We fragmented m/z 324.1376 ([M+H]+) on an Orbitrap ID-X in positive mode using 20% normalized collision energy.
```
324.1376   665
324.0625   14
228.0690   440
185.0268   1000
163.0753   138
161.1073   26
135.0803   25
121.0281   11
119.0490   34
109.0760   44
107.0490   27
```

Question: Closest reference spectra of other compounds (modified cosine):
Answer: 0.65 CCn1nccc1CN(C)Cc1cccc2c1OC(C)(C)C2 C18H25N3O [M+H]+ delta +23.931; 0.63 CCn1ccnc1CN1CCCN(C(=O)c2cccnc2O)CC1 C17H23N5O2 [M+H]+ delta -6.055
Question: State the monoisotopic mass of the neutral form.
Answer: 323.1304
Question: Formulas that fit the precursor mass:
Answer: C15H21N3O3S (-0.1 ppm), C9H20F3N3O6 (-0.3 ppm), C15H19ClFN5 (-3.0 ppm), C10H21F4N3O2S (+3.9 ppm), C10H16F3N7O2 (-4.4 ppm); 18 CHNOPSFCl formulas within 5 ppm
Question: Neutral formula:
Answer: C15H21N3O3S
Question: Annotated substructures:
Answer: sulfonamide; benzene ring; pyrazole
Question: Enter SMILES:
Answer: CCOc1ccc(S(=O)(=O)N(C)Cc2cnn(C)c2C)cc1
